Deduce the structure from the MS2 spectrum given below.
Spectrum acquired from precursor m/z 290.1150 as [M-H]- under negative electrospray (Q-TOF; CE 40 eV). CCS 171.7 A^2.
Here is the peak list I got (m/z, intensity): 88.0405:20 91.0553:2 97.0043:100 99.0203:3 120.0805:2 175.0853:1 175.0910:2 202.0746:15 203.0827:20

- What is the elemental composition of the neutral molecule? C14H17N3O4
- SMILES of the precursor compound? COCc1nn(CC(=O)NCc2ccccc2C)c(=O)o1
